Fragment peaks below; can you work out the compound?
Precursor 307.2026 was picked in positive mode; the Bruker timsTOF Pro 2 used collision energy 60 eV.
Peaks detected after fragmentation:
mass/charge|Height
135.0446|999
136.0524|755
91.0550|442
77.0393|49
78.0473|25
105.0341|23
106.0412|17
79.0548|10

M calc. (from [M+H]+): 307.2026 - 1.0073 = 306.1953 Da
Note: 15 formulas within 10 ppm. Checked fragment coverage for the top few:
C10H26N8OS +1.0 ppm, 45%
C17H26N2O3 +3.2 ppm, 100%
C12H27ClN6O +6.0 ppm, 76%
C12H24F2N6O -8.6 ppm, 45%
Best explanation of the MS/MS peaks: C17H26N2O3 (+3.2 ppm, RDBE 6).
MS2 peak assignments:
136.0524 C8H8O2+, loss of C9H19N2O
135.0446 C8H7O2+, loss of C9H20N2O
91.0550 C7H7+, loss of C10H20N2O3; benzyl/tropylium
77.0393 C6H5+, loss of C11H22N2O3; phenyl
Likely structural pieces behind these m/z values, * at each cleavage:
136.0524 *c1cccc(OC)c1OC
135.0446 *c1cccc(OC)c1OC
Match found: C17H26N2O3 / c1ccc(CNCC2CN(C3CC3)CCO2)c(OC)c1OC
